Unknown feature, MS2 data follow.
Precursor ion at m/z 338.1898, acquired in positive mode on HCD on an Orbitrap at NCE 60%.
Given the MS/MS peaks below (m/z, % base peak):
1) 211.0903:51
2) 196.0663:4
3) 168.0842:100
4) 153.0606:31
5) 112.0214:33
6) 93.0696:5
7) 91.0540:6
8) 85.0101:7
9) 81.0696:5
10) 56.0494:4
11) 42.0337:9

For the [M+H]+ case the neutral comes to 338.1898 - 1.0073 = 337.1825 Da.
Got 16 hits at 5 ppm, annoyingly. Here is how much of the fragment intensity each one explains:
C17H27N3O2S +0.4 ppm, 100%
C10H27N9S2 -1.7 ppm, 76%
C12H28ClN7S +2.9 ppm, 98%
C14H28FN3O3S -3.0 ppm, 76%
C10H24FN9OS +4.9 ppm, 100%
Tie-break: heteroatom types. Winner C17H27N3O2S (+0.4 ppm, RDBE 6); runner-up C10H24FN9OS needs more element kinds.
Sub-formulas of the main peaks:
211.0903 C10H15N2OS+, loss of C7H13NO
168.0842 C9H14NS+, loss of C8H14N2O2
153.0606 C8H11NS+, loss of C9H17N2O2
112.0214 C5H6NS+, loss of C12H22N2O2
42.0337 C2H4N+, loss of C15H24N2O2S
Matched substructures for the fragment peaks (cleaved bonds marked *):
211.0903 *C(=O)NCCc1csc(C(C)(C)C)n1
168.0842 *CCc1csc(C(C)(C)C)n1
153.0606 *Cc1csc(C(C)(C)C)n1
112.0214 *CCc1csc(*)n1
Record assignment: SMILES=CC(C)(C)c1nc(CCNC(=O)N2CCC3(CCO3)CC2)cs1; formula=C17H27N3O2S
